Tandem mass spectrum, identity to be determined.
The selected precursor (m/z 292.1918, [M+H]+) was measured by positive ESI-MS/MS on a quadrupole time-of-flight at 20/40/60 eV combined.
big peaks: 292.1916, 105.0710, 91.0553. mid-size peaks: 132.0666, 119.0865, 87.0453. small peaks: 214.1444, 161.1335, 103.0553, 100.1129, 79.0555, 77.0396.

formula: C17H25NO3
smiles: CCC(CC)(CNC(=O)C1COCCO1)c1ccccc1
